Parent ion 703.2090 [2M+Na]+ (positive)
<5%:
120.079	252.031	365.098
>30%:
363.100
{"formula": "C15H20N2O5S", "smiles": "CN(C1(C(N)=O)CCCC1)S(=O)(=O)c1cccc2c1OCCO2", "name": "1-(N-methyl-2,3-dihydro-1,4-benzodioxine-5-sulfonamido)cyclopentane-1-carboxamide", "instrument": "Bruker timsTOF Pro 2", "collision_energy": "60 eV", "ccs": "252.4"}
